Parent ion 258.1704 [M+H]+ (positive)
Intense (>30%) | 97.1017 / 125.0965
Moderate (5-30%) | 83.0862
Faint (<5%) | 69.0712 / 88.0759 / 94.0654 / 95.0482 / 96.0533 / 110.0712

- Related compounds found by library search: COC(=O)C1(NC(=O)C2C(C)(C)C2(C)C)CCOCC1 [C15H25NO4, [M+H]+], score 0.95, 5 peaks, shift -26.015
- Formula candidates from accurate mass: C13H23NO4 (+1.6 ppm), C14H19N5 (-3.6 ppm), C14H24FNS (+6.9 ppm), C11H20FN5O (-8.0 ppm)
- Deduce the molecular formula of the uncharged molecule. C13H23NO4
- Exercise: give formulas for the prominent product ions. 125.0965 C8H13O+; 97.1017 C7H13+; 83.0862 C6H11+
- Which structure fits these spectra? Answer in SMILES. COCCC(NC(=O)C1C(C)(C)C1(C)C)C(=O)O
- Instrument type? Bruker timsTOF Pro 2
- CE: 40 eV
- Collision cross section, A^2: 162.2
